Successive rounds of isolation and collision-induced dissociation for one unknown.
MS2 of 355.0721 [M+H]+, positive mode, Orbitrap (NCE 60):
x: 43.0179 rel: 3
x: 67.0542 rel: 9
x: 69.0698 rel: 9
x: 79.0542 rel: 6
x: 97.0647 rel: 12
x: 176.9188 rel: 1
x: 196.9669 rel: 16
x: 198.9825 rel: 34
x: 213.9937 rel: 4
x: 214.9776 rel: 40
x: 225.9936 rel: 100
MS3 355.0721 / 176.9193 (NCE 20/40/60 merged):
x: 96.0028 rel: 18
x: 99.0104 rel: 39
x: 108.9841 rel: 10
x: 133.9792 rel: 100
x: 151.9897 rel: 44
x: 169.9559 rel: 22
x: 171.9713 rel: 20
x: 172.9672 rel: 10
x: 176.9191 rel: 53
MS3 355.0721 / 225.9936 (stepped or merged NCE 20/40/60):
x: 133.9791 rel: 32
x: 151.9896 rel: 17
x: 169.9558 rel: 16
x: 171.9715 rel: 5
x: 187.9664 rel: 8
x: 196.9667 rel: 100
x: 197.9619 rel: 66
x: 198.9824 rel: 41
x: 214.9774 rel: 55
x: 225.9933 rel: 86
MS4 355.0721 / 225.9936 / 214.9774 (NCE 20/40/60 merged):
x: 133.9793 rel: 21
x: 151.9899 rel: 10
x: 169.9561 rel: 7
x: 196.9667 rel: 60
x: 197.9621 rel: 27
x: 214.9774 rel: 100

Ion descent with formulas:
C15H17Cl2N4O2+, minus C6H11NO2 gives C9H6Cl2N3+
Question: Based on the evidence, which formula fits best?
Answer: C15H16Cl2N4O2
Question: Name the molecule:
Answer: 4-{[(6,7-dichloroquinoxalin-2-yl)amino]methyl}oxane-4-carboxamide
Question: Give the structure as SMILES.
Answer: NC(=O)C1(CNc2cnc3cc(Cl)c(Cl)cc3n2)CCOCC1
